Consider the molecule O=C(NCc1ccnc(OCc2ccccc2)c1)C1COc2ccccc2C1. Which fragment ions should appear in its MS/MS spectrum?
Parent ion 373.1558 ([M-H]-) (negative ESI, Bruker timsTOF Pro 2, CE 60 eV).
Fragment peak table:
strong (>30%): 133.066 [C9H9O-]
medium (5-30%): 119.051 [C8H7O-] 121.040 [C6H5N2O-] 131.051 [C9H7O-]
weak (<5%): 107.037 [C6H5NO-] 117.035 [C8H5O-] 106.042 [C7H6O-] 107.049 [C7H7O-]
Ion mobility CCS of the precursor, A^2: 204.3
